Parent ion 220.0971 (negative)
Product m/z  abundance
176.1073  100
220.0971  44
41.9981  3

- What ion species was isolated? [M-H]-
- Which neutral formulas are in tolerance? C7H16ClN5O (+0.2 ppm), C6H16N5O2P (+1.0 ppm), C10H17F2NS (-2.7 ppm), C12H15NO3 (-3.7 ppm)
- Based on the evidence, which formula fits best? C12H15NO3
- Diagnostic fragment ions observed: 41.9981 = cyanate
- Rings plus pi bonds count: 6
- Canonical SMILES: CC(C)(C)NC(=O)c1ccc(C(=O)O)cc1
- Instrument: Orbitrap ID-X
- Collision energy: stepped or merged NCE 20/30/60
